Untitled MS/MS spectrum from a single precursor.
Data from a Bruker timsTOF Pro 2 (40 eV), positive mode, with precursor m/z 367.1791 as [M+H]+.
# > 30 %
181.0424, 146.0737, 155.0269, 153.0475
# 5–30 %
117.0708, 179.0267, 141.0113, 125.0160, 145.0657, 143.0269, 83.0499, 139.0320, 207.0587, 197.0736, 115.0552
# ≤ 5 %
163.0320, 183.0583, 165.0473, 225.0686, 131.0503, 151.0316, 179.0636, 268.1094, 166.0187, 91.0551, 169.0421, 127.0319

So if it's [M+H]+, the molecule itself is 367.1791 - 1.0073 = 366.1718 Da.
65 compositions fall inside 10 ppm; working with C19H27ClN2O3 (+2.2 ppm; RDBE 7).
Fragments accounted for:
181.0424 C10H10ClO+, loss of C9H18N2O2
179.0267 C10H8ClO+, loss of C9H20N2O2
155.0269 C8H8ClO+, loss of C11H20N2O2
153.0475 C9H10Cl+, loss of C10H18N2O3
145.0657 C10H9O+, loss of C9H19ClN2O2
141.0113 C7H6ClO+, loss of C12H22N2O2
125.0160 C7H6Cl+, loss of C12H22N2O3; chlorobenzyl
Explained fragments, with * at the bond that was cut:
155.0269 *COc1ccc(Cl)cc1C*
125.0160 *Cc1cc(Cl)ccc1*
The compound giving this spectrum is 4-({5-chloro-2-[(oxolan-2-yl)methoxy]phenyl}methyl)-1-ethyl-1,4-diazepan-2-one, C19H27ClN2O3, SMILES CCN1CCCN(Cc2cc(Cl)ccc2OCC2CCCO2)CC1=O.
